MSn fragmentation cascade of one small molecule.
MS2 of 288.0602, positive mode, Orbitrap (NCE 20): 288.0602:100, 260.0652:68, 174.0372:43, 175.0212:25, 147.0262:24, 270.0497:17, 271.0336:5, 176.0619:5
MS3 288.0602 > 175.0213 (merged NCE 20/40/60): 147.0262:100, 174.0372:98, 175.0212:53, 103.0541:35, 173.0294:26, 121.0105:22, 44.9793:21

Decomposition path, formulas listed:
C14H11FN3OS+ -(C4H4FN3)-> C10H7OS+
{"adduct": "[M+H-H2O]+", "formula": "C14H12FN3O2S", "smiles": "OC(CNc1ncc(F)cn1)(c1ccoc1)c1cccs1", "name": "2-[(5-fluoropyrimidin-2-yl)amino]-1-(furan-3-yl)-1-(thiophen-2-yl)ethan-1-ol"}
